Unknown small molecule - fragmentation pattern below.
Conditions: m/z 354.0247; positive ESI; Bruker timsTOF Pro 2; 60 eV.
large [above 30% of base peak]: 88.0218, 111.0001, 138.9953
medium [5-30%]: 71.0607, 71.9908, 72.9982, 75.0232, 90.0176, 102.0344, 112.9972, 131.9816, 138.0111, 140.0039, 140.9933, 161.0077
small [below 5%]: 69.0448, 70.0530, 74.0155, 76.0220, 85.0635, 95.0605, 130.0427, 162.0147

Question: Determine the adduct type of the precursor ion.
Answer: [M+H]+
Question: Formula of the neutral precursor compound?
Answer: C13H12ClN5OS2
Question: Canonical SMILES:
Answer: CN(C)c1nnc(SCc2noc(-c3ccccc3Cl)n2)s1
